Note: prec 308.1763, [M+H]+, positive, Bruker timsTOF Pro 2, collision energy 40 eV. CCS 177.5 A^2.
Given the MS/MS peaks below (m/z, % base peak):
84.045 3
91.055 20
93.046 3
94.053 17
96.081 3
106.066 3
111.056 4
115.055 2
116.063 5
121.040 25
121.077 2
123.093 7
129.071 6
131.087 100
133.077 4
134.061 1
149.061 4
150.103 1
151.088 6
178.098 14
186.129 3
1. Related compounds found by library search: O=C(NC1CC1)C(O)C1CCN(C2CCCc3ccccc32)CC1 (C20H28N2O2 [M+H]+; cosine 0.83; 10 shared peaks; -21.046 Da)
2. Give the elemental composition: C19H21N3O
3. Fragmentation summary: 178.098 C9H12N3O+; 131.087 C10H11+; 121.040 C6H5N2O+; 94.053 C5H6N2+; 91.055 C7H7+
4. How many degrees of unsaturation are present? 11
5. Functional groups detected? amide; benzene ring; pyrimidine
6. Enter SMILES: O=C(Cc1cncnc1)N(C1CC1)C1CCCc2ccccc21
7. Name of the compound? N-cyclopropyl-2-(pyrimidin-5-yl)-N-(1,2,3,4-tetrahydronaphthalen-1-yl)acetamide
